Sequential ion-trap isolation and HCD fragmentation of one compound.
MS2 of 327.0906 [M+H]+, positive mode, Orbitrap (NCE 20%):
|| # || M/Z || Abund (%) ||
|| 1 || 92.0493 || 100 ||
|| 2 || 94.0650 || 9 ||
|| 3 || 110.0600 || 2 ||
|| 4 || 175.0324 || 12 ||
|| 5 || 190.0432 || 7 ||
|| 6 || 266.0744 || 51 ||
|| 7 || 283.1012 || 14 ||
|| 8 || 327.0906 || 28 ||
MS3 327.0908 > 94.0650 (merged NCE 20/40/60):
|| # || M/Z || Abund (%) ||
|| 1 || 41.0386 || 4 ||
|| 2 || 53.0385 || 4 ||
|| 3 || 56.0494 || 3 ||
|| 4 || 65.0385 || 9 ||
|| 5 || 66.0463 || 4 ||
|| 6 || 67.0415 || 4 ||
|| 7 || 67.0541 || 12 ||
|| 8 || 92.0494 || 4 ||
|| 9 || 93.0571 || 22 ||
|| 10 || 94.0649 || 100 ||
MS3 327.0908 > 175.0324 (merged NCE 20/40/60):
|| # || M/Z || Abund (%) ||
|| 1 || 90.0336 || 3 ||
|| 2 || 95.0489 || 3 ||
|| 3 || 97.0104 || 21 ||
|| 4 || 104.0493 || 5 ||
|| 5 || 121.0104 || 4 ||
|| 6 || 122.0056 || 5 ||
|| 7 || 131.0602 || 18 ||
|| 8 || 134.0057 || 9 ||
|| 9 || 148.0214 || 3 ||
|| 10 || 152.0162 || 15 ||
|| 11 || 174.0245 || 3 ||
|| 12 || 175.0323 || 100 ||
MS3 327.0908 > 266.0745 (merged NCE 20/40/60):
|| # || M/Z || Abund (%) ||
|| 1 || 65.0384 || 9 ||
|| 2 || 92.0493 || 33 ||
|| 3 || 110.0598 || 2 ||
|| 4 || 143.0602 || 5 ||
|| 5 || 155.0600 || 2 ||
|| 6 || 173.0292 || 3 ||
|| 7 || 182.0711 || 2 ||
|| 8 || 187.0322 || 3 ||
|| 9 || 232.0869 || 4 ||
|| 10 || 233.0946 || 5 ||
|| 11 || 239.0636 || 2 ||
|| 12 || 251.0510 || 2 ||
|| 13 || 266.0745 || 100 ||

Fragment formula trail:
C16H15N4O2S+ -(C10H7N3O2S)-> C6H8N+
C16H15N4O2S+ -(C7H8N2O2)-> C9H7N2S+
C16H15N4O2S+ -(CH3NO2)-> C15H12N3S+
- Proposed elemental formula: C16H14N4O2S
- 2D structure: O=C(NCc1nccnc1-c1cccs1)OCc1cccnc1
